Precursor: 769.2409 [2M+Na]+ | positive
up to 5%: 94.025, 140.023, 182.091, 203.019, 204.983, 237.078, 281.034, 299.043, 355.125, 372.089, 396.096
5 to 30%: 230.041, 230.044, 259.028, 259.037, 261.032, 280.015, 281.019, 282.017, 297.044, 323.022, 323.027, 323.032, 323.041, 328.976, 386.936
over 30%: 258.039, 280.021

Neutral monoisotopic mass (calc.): 373.1242
Best-fit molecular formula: C14H23N5O3S2
Fragmentation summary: 323.027 C12H11N4O3S2+
Canonical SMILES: c1(N2CCOCC2)nnc(SC(C)C(=O)NC(=O)NC(C)(C)C)s1
MS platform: Bruker timsTOF Pro 2
CE: 60 eV
CCS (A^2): 268.1
